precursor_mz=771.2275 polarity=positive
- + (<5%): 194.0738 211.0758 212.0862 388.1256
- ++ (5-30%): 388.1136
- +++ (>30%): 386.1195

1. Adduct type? [2M+H]+
2. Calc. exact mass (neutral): 385.1115
3. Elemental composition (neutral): C18H24ClNO4S
4. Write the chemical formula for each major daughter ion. 386.1195 C18H25ClNO4S+; 194.0738 C11H13ClN+
5. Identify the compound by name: rac-1-[(2R,3R)-2-(3-chlorophenyl)-3-methylmorpholin-4-yl]-2-(cyclopentanesulfonyl)ethan-1-one
6. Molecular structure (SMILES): CC1C(c2cccc(Cl)c2)OCCN1C(=O)CS(=O)(=O)C1CCCC1
7. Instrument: Bruker timsTOF Pro 2
8. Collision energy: 40 eV
9. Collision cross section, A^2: 260.0
